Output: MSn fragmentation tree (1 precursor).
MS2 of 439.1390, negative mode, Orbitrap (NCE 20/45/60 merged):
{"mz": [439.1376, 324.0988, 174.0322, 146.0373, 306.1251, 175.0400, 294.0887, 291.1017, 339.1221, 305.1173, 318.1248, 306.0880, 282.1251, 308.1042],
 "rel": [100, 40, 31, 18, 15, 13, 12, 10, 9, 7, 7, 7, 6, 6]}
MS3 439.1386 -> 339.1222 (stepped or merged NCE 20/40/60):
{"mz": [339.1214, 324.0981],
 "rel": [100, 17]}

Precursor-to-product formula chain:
C24H23O8- -(C4H4O3)-> C20H19O5-
ADDUCT	[M-H]-
FORMULA	C24H24O8
SMILES	CC=C(C)c1cc(OC)c(C)c2c1Oc1c(CO)c(O)cc(C(C)=CC(=O)O)c1C(=O)O2
NAME	Auranticin A
